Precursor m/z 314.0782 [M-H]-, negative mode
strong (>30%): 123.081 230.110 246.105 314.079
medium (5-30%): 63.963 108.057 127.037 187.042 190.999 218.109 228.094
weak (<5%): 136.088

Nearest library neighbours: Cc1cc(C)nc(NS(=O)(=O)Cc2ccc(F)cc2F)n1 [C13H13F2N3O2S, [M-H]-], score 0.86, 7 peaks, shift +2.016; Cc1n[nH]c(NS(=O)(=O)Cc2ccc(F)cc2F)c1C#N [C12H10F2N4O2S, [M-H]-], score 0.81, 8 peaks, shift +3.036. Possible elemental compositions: C13H15F2N3O2S (+0.5 ppm), C10H17Cl2F2N5 (+8.2 ppm), C11H19ClFNO6 (-9.6 ppm); 54 CHNOPSFCl formulas within 10 ppm. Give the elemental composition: C13H15F2N3O2S. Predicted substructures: sulfonamide; benzene ring; pyrazole; aryl fluoride. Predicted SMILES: CC(C)c1cc(NS(=O)(=O)Cc2ccc(F)cc2F)[nH]n1. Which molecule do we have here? 1-(2,4-difluorophenyl)-N-[3-(propan-2-yl)-1H-pyrazol-5-yl]methanesulfonamide. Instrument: Bruker timsTOF Pro 2. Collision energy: 20/40/60 eV combined. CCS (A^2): 166.9.
